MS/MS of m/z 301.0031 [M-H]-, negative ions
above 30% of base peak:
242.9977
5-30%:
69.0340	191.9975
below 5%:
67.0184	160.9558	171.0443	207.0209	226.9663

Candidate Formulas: C8H11FO9S (-1.3 ppm), C10H14ClF2O2PS (-1.6 ppm), C13H12Cl2O4 (-2.9 ppm), C11H4FN6O2P (-4.5 ppm); 32 CHNOPSFCl formulas within 5 ppm
Formula: C13H12Cl2O4
Class: Phenoxyacetic acid derivatives
Name: Ethacrynic acid
Smiles: C=C(CC)C(=O)c1ccc(OCC(=O)O)c(Cl)c1Cl
Instrument: Orbitrap ID-X
Collision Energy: stepped or merged NCE 15/20/60
